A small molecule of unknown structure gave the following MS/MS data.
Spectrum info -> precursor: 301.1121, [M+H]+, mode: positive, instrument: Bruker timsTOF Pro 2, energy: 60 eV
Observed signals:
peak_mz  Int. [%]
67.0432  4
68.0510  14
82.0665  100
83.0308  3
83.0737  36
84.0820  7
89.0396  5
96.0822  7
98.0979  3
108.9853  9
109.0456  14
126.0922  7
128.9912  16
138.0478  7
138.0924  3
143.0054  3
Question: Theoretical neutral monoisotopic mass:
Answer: 300.1041
Question: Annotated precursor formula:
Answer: C14H19ClFN2O2+
Question: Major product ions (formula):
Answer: 128.9912 C6H3ClF+, 126.0922 C7H12NO+, 109.0456 C7H6F+, 96.0822 C6H10N+, 84.0820 C5H10N+, 82.0665 C5H8N+, 68.0510 C4H6N+, 67.0432 C4H5N+
Question: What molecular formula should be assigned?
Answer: C14H18ClFN2O2
Question: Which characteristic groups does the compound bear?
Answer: amide, primary amine, benzene ring, pyrrolidine, aryl fluoride, aryl chloride
Question: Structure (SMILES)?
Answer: CC(Oc1ccc(F)cc1Cl)C(=O)N1CCC(CN)C1
